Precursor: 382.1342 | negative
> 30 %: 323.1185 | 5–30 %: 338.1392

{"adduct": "[M-H]-", "candidate_formulas": "C18H25NO6S (+3.2 ppm), C10H20F2N9O3P (+5.2 ppm), C16H20ClF2N7 (-5.7 ppm), C13H19FN9O2P (+8.2 ppm), C16H25N5O2S2 (-9.1 ppm); 101 CHNOPSFCl formulas within 10 ppm", "formula": "C18H25NO6S", "fragments": "323.1185 C16H21NO4S-", "rdbe": "7", "smiles": "COc1ccc(CC(=O)O)cc1S(=O)(=O)N1CCC2(CCOCC2)CC1", "instrument": "Bruker timsTOF Pro 2", "collision_energy": "20 eV", "ccs": "188.3"}
